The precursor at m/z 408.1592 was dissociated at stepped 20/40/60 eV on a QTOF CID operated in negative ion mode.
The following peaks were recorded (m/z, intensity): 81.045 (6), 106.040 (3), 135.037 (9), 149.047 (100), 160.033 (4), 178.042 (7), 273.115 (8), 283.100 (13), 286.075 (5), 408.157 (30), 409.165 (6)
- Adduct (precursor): [M-H]-
- Calc. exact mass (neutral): 409.1663
- what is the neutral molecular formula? C20H20FN7O2
- Compute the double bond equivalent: 14
- What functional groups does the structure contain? amide, benzene ring, imidazole, pyrazole, aryl fluoride
- Can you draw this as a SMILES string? Cn1cc(-c2nc(C3CCCCCN3C(=O)c3cc(F)cc4[nH]cnc34)no2)cn1
